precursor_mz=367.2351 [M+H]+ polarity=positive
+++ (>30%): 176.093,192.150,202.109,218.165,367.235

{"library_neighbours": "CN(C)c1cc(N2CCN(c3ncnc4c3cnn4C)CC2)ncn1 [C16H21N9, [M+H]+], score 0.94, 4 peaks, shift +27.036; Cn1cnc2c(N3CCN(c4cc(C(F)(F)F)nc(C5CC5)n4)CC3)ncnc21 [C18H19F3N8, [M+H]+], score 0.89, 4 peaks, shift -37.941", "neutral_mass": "366.2280", "candidate_formulas": "C19H26N8 (-0.6 ppm), C18H36ClFN2S (+1.8 ppm), C16H35FN4S2 (-2.4 ppm), C16H27FN8O (-3.7 ppm); 14 CHNOPSFCl formulas within 5 ppm", "formula": "C19H26N8", "rdbe": "11", "smiles": "Cc1nc(N2CCN(c3ncnc4ncn(C)c34)CC2)cc(C(C)(C)C)n1", "instrument": "Orbitrap ID-X", "collision_energy": "45% (normalized)"}
